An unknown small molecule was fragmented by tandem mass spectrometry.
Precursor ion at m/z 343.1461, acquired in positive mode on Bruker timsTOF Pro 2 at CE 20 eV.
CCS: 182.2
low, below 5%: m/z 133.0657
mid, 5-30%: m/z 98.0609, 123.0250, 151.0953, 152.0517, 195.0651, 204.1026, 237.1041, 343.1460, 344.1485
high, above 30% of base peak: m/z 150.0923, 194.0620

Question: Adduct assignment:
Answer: [M+H]+
Question: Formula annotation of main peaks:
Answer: 237.1041 C12H14FN2O2+; 194.0620 C10H9FNO2+; 152.0517 C8H7FNO+; 123.0250 C7H4FO+; 98.0609 C5H8NO+
Question: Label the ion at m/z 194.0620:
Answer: C10H9FNO2+
Question: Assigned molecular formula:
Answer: C19H19FN2O3
Question: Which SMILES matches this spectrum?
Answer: O=C(NCCC(=O)N1CCOc2ccccc2C1)c1cccc(F)c1
Question: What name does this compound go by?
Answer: 3-fluoro-N-[3-oxo-3-(2,3,4,5-tetrahydro-1,4-benzoxazepin-4-yl)propyl]benzamide
